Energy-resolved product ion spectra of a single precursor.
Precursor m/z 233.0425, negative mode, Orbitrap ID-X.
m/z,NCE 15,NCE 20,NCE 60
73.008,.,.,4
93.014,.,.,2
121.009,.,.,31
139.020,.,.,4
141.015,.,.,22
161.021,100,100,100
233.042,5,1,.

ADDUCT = [M-H]-
FORMULA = C10H9F3O3
SMILES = CC(Oc1ccc(C(F)(F)F)cc1)C(=O)O
